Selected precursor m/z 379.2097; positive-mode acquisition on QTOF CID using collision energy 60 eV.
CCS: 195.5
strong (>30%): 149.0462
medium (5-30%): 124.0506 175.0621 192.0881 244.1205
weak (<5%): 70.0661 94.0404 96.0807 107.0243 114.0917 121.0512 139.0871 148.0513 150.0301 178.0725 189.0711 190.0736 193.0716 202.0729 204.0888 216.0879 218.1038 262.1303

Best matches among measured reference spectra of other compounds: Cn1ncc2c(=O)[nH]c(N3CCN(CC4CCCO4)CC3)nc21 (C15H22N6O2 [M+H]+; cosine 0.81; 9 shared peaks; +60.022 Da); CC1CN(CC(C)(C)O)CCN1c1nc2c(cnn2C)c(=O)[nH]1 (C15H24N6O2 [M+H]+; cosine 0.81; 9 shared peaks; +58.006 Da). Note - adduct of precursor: [M+H]+. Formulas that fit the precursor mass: C18H22N10 (-1.2 ppm), C17H26N6O4 (+2.3 ppm), C22H26N4O2 (-8.3 ppm), C15H25F3N6O2 (+8.8 ppm); 53 CHNOPSFCl formulas within 10 ppm. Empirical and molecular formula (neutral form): C17H26N6O4. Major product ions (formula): 192.0881 C8H10N5O+; 175.0621 C8H7N4O+; 149.0462 C6H5N4O+. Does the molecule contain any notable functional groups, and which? amide; morpholine; pyrazole; pyrimidine. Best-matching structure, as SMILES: CC(C)OCC(=O)NCC1(C)CN(c2nc3c(cnn3C)c(=O)[nH]2)CCO1.
